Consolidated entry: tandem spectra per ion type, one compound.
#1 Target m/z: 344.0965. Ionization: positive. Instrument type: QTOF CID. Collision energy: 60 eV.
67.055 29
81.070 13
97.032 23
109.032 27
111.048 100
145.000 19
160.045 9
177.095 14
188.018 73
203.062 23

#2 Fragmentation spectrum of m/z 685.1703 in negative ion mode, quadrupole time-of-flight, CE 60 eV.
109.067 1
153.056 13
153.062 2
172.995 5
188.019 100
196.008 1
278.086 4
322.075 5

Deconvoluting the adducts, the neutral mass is 343.0892 from 344.0965 as [M+H]+; 343.0888 from 685.1703 as [2M-H]-.
Formula: C15H18FNO5S
Fragments: from the [2M-H]- precursor, 322.075 C15H16NO5S-, 278.086 C14H16NO3S-, 188.019 C7H7FNO2S-, 153.056 C8H9O3-
Name: 1-{[(2-fluoro-5-methanesulfonylphenyl)carbamoyl]methyl}cyclopentane-1-carboxylic acid
Smiles: OC(=O)C1(CC(=O)Nc2cc(S(C)(=O)=O)ccc2F)CCCC1
